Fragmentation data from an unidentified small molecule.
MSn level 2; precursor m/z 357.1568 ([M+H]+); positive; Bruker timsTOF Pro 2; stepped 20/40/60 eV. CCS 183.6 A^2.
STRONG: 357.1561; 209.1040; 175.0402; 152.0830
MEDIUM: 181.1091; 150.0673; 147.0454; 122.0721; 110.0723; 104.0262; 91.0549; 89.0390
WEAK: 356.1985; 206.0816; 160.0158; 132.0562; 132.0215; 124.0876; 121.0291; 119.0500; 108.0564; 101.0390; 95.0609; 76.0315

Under [M+H]+, neutral M equals 357.1568 - 1.0073 = 356.1495 Da.
Candidates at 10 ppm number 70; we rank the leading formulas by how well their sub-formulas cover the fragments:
C15H21FN4O5 -0.2 ppm, 99%
C11H20N10O2S +1.1 ppm, 99%
C16H25N2O5P -1.6 ppm, 99%
C18H20N4O4 +3.0 ppm, 99%
Tied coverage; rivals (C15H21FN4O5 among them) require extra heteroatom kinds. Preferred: C18H20N4O4, +3.0 ppm, RDBE 11.
Breaking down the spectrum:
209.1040 C9H13N4O2+, loss of C9H8O2
175.0402 C10H7O3+, loss of C8H14N4O
152.0830 C7H10N3O+, loss of C11H11NO3
150.0673 C7H8N3O+, loss of C11H13NO3
104.0262 C5H2N3+, loss of C13H19NO4
Interpreted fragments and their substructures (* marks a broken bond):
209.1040 *C(=O)N(C)CC1OCCC1c1ncn[nH]1
175.0402 *C(=O)c1oc2ccccc2c1OC
152.0830 *CC1OCCC1c1ncn[nH]1
150.0673 *CC1OCCC1c1ncn[nH]1
Pretty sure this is 3-methoxy-N-methyl-N-{[(2S,3S)-3-(1H-1,2,4-triazol-5-yl)oxolan-2-yl]methyl}-1-benzofuran-2-carboxamide, C18H20N4O4, SMILES COc1c(C(=O)N(C)CC2OCCC2c2ncn[nH]2)oc2ccccc12.
